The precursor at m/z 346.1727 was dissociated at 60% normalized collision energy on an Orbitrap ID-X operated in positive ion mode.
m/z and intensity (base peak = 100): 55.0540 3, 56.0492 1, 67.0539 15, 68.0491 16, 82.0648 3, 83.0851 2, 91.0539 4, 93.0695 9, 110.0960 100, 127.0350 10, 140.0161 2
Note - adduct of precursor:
[M+H]+
Top-ranked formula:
C19H21F2N3O
Translate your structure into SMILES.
Cc1cnn(C2CC3CCC(C2)N3C(=O)Cc2ccc(F)cc2F)c1
